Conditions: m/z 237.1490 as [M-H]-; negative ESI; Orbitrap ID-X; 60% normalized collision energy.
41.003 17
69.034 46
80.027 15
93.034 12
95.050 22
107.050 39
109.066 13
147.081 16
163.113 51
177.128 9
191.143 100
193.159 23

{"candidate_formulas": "C9H23ClN4O (+1.0 ppm), C8H23N4O2P (+1.7 ppm), C14H22O3 (-2.6 ppm); 5 CHNOPSFCl formulas within 5 ppm", "formula": "C14H22O3", "groups": "carboxylic acid; alcohol", "smiles": "CC1(C)CCCC2(C)C=C(C(=O)O)C(O)CC12"}
